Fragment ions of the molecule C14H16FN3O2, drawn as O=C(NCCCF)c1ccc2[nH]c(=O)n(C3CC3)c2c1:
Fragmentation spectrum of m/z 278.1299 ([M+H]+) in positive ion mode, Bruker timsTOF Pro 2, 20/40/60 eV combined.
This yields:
{92.050, 4} | {104.051, 11} | {105.046, 3} | {106.053, 7} | {119.061, 33} | {130.053, 6} | {130.066, 5} | {131.064, 6} | {132.068, 5} | {134.048, 23} | {147.056, 11} | {147.092, 3} | {173.072, 11} | {175.088, 100} | {201.067, 31} | {278.131, 81}
CCS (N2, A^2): 164.9
